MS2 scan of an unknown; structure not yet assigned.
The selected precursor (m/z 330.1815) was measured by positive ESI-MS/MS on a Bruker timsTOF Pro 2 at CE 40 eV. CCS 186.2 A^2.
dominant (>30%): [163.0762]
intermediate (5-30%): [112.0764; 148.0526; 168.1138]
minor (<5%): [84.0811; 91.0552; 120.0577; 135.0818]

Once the [M+H]+ adduct is accounted for, M = 330.1815 - 1.0073 = 329.1742 Da.
Considering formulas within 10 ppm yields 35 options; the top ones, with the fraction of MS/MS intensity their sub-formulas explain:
C18H23N3O3 +0.9 ppm, 100%
C11H23N9OS -1.2 ppm, 100%
C15H24FN3O4 -2.6 ppm, 100%
Coverage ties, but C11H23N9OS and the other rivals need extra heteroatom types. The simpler C18H23N3O3 is right (+0.9 ppm; RDBE 9).
What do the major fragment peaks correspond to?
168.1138 C8H14N3O+, loss of C10H10O2
163.0762 C10H11O2+, loss of C8H13N3O
112.0764 C6H10NO+, loss of C12H14N2O2
84.0811 C5H10N+, loss of C13H14N2O3; tetrahydropyridinium (piperidine type)
Pretty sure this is Cc1noc(C2CCN(C(=O)c3ccc(C(C)C)cc3O)CC2)n1 - formula checks out as C18H23N3O3.
